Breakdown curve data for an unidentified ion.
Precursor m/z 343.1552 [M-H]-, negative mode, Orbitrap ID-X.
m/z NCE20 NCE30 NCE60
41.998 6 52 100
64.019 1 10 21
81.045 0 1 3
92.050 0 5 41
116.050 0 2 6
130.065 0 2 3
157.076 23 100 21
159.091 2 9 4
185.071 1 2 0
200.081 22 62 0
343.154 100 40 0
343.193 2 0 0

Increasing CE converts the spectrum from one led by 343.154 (C21H19N4O-) to one led by 41.998 (CNO-).
MS2 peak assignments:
200.081 C11H10N3O-, 157.076 C10H9N2-, 64.019 C4H2N-, 41.998 CNO-
Elemental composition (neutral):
C21H20N4O
SMILES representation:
Cc1cnn(-c2ccccc2)c1C(=O)NCCc1c[nH]c2ccccc12
